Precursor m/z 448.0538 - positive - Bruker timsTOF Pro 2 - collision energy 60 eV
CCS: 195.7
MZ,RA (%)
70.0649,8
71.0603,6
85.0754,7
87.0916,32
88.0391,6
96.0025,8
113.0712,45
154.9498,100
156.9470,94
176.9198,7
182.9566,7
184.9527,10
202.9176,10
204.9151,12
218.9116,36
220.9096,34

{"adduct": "[M+H]+", "formula": "C16H22BrN3O5S", "smiles": "CCOC(=O)N1CCN(C(=O)CCNS(=O)(=O)c2ccc(Br)cc2)CC1"}
